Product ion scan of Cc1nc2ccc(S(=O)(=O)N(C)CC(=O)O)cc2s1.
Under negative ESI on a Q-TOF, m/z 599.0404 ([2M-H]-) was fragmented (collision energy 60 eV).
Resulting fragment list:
64.970 [6] HO2S-; 148.020 [14]; 148.023 [100] C8H6NS-; 164.016 [12]; 177.048 [8]; 211.984 [90] C8H6NO2S2-
CCS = 217.1
